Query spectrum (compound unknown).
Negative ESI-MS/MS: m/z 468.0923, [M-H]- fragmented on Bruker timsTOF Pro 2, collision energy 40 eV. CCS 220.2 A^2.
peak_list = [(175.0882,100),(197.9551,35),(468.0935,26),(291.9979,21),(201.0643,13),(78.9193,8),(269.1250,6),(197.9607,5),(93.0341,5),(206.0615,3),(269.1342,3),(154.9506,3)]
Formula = C23H24BrN3O3
Smiles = O=C(NC1CC1)c1cccc(NC(=O)C2CCN(C(=O)c3ccc(Br)cc3)CC2)c1
